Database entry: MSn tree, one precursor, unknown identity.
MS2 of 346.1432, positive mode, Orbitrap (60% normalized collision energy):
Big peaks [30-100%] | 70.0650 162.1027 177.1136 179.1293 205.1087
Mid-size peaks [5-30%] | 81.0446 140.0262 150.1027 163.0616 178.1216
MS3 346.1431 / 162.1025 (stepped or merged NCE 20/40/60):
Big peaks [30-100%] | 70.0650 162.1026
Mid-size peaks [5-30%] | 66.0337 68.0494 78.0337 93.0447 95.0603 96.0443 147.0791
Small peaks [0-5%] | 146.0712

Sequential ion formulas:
C17H21ClN5O+, minus C8H9ClN2O gives C9H12N3+
So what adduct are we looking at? [M+H]+
What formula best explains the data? C17H20ClN5O
Molecular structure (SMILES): Cc1ccc(NC(=O)NCc2ccnc(N3CCCC3)n2)c(Cl)c1
